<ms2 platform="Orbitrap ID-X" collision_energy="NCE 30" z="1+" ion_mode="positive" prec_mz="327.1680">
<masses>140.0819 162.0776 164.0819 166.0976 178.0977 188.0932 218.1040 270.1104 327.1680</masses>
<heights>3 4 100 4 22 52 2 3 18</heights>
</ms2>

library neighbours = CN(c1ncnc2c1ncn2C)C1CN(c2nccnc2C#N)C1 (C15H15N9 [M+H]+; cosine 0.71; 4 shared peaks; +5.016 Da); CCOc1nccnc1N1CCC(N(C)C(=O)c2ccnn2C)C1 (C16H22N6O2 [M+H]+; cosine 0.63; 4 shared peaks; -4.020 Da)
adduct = [M+H]+
formula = C15H18N8O
fragments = 188.0932 C9H10N5+, 178.0977 C9H12N3O+, 166.0976 C8H12N3O+, 164.0819 C8H10N3O+, 162.0776 C7H8N5+
smiles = Cc1nnc2ccc(N3CC(N(C)c4nccn(C)c4=O)C3)nn12
